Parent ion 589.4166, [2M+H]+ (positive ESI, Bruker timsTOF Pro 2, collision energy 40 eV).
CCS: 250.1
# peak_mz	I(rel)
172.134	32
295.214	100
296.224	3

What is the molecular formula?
C15H26N4O2
Exercise: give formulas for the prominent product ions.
295.214 C15H27N4O2+, 172.134 C9H18NO2+
Tentative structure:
C1CC1c1nnc(CN2CC(COC)OC(C)(C)C2)n1C
Annotated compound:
4-[(5-cyclopropyl-4-methyl-4H-1,2,4-triazol-3-yl)methyl]-6-(methoxymethyl)-2,2-dimethylmorpholine
